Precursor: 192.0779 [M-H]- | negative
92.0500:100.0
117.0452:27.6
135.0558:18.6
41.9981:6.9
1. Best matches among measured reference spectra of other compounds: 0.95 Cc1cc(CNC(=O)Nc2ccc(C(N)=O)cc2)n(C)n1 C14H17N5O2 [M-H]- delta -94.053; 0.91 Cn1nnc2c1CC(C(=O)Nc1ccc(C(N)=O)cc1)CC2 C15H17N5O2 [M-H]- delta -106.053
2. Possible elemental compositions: C9H11N3O2 (+0.3 ppm)
3. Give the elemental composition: C9H11N3O2
4. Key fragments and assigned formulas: 135.0558 C7H7N2O-; 117.0452 C7H5N2-; 92.0500 C6H6N-
5. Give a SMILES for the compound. NCC(=O)Nc1ccc(C(N)=O)cc1
6. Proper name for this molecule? 4-(2-aminoacetamido)benzamide
7. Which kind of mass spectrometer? Orbitrap ID-X
8. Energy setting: NCE 60%
